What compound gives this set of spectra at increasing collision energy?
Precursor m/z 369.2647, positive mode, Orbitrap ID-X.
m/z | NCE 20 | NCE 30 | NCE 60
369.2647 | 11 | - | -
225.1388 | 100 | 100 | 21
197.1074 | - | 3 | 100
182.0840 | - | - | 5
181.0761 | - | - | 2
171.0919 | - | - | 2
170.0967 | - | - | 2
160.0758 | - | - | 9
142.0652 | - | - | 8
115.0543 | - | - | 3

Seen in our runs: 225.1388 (C15H17N2+) tops the low-energy scan, 197.1074 (C13H13N2+) tops the high-energy scan.
adduct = [M+H]+
fragments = 225.1388 C15H17N2+, 197.1074 C13H13N2+
formula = C22H32N4O
smiles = OC(CNCc1cc2ccccc2nc1N1CCCCC1)CN1CCCC1
